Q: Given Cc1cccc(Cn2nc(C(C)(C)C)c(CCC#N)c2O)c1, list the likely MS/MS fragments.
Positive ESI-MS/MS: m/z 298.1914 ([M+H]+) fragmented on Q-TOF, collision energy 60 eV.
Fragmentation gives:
77.039 : 49 C6H5+
79.055 : 38 C6H7+
103.055 : 30 C8H7+
105.070 : 100 C8H9+
Ion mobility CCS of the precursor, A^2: 174.3
